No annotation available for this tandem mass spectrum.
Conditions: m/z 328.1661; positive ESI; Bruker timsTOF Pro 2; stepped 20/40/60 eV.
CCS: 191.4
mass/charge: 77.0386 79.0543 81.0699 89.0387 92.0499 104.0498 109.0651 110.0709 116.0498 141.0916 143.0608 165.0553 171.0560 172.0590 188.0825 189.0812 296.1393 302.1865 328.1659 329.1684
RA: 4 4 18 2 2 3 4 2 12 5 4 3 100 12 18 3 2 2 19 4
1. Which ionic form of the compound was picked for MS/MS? [M+H]+
2. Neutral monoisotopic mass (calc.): 327.1583
3. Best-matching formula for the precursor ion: C18H22N3O3+
4. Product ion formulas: 188.0825 C10H10N3O+, 171.0560 C10H7N2O+, 143.0608 C9H7N2+, 141.0916 C8H13O2+, 116.0498 C8H6N+, 109.0651 C7H9O+, 81.0699 C6H9+, 79.0543 C6H7+
5. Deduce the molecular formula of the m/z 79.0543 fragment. C6H7+
6. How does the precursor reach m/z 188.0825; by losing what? C8H12O2
7. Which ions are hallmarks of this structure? 77.0386 = phenyl
8. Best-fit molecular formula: C18H21N3O3
9. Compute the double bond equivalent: 10
10. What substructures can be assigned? ester; amide; methoxy; benzene ring; imidazole
11. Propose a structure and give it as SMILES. COC(=O)C1CCC(NC(=O)c2cn(-c3ccccc3)cn2)CC1
12. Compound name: methyl 4-(1-phenyl-1H-imidazole-4-amido)cyclohexane-1-carboxylate
